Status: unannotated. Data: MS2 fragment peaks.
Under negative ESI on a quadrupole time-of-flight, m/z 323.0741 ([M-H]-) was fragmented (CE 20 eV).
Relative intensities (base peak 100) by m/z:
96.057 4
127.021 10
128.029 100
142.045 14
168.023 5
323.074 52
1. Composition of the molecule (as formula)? C14H17ClN4OS
2. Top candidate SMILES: Cc1cc(C)c(NC(=O)CSc2nnc(C)n2C)c(Cl)c1
